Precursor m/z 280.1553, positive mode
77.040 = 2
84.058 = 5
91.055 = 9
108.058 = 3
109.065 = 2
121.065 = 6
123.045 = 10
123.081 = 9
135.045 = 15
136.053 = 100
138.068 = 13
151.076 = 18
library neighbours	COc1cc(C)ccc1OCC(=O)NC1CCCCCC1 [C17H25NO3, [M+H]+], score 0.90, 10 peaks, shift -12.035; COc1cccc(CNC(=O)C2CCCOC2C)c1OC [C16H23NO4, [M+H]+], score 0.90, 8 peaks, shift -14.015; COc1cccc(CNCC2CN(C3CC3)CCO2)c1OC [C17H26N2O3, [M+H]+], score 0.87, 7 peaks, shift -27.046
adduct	[M+H]+
neutral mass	279.1471
candidate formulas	C12H22FNO5 (-0.6 ppm), C15H21NO4 (+3.5 ppm), C10H22ClN5O2 (+6.5 ppm), C10H19F2N5O2 (-9.5 ppm); 15 CHNOPSFCl formulas within 10 ppm
formula	C15H21NO4
fragments	151.076 C9H11O2+, 138.068 C8H10O2+, 136.053 C8H8O2+, 135.045 C8H7O2+, 123.045 C7H7O2+
smiles	COc1cc(C)ccc1OCC(=O)NCC1CCCO1
instrument	Bruker timsTOF Pro 2
collision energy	40 eV
